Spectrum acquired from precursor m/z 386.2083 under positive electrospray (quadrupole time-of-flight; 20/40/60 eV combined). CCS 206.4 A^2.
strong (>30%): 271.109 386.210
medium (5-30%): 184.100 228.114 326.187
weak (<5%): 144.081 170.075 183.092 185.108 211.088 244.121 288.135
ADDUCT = [M+H]+
FORMULA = C21H27N3O4
SMILES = Cc1nn(-c2ccc(C(=O)NC(C)C3CCOC3)cc2)c(C)c1CCC(=O)O
